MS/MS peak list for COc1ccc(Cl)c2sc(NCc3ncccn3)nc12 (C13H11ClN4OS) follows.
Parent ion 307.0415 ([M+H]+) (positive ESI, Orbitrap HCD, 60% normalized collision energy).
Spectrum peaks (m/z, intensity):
+++ [over 30%] at m/z 108.0552	184.9931	185.9771	212.9881.
++ [5 to 30%] at m/z 81.0444	94.0522	127.0179	152.0160	169.9823	183.9854	184.9698	187.9927	198.9723	211.9803	227.0037	274.9910.
